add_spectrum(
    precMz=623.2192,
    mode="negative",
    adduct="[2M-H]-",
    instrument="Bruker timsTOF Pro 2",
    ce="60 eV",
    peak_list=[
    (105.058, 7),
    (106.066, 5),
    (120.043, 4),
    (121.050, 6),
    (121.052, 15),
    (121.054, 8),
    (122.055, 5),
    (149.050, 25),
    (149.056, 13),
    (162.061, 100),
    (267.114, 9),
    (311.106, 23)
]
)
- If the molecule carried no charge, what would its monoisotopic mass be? 312.1144
- Empirical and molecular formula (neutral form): C14H20N2O4S
- Assign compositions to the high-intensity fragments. 311.106 C14H19N2O4S-; 162.061 C6H12NO2S-; 105.058 C7H7N-
- Proposed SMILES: CC1CCCN(S(=O)(=O)N(C)c2ccc(C(=O)O)cc2)C1
